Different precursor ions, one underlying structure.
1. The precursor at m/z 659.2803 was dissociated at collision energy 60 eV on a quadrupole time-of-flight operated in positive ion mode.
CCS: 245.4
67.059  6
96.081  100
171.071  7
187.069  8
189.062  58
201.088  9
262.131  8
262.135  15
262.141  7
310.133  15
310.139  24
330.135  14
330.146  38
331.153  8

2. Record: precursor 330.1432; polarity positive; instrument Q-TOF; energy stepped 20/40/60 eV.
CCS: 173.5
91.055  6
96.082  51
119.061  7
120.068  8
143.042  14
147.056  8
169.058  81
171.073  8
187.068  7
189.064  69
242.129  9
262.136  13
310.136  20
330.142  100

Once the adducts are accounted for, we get 329.1365 from 659.2803 as [2M+H]+; 329.1359 from 330.1432 as [M+H]+.
1. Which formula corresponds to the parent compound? C15H18F3N3O2
2. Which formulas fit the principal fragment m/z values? from the [M+H]+ precursor, 310.136 C15H18F2N3O2+, 242.129 C14H16N3O+, 189.064 C8H8F3N2+, 171.073 C8H9F2N2+, 96.082 C6H10N+
3. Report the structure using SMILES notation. O=C(C1CCc2[nH]nc(C(F)(F)F)c2C1)N1CC(O)(C2CC2)C1
